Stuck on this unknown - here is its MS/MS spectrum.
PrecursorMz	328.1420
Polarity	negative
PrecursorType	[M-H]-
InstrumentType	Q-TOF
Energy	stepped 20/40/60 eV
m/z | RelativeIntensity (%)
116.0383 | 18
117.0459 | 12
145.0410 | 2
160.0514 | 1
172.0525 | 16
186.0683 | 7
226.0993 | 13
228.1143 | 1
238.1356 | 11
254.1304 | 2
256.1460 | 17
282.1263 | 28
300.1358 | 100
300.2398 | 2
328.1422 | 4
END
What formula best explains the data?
C16H19N5O3
Identify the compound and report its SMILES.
O=C(O)CCC1CCCCN1C(=O)c1cccc(-n2cnnn2)c1
